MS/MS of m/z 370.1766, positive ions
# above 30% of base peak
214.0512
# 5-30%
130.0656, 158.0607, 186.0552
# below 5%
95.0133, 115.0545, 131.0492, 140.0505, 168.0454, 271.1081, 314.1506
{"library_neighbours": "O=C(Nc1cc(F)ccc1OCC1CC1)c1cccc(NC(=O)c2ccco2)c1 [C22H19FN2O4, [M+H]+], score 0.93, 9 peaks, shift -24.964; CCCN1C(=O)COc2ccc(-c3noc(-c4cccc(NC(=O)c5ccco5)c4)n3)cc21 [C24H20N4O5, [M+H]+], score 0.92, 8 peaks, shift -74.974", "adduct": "[M+H]+", "formula": "C20H23N3O4", "fragments": "214.0512 C12H8NO3+, 186.0552 C11H8NO2+, 158.0607 C10H8NO+, 130.0656 C9H8N+, 95.0133 C5H3O2+", "smiles": "CCC(=O)N1CCCN(C(=O)c2cccc(NC(=O)c3ccco3)c2)CC1", "instrument": "Bruker timsTOF Pro 2", "collision_energy": "40 eV", "ccs": "182.3"}
